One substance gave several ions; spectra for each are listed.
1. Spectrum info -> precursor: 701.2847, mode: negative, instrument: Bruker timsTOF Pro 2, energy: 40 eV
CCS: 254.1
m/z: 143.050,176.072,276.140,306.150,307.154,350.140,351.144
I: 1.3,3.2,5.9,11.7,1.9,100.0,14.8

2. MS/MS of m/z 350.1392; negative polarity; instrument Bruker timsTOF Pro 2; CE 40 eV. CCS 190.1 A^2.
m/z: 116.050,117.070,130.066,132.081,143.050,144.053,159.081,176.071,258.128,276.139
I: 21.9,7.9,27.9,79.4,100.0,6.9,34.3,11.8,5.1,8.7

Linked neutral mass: 351.1460 from 701.2847 as [2M-H]-; 351.1465 from 350.1392 as [M-H]-
1. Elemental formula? C21H21NO4
2. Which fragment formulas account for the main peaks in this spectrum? from the [M-H]- precursor, 159.081 C11H11O-, 143.050 C10H7O-, 132.081 C9H10N-, 130.066 C9H8N-, 116.050 C8H6N-
3. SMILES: c1cccc(C2COCC2C(=O)N2CC(CC(=O)O)c3ccccc32)c1
4. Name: 2-[1-(4-phenyloxolane-3-carbonyl)-2,3-dihydro-1H-indol-3-yl]acetic acid
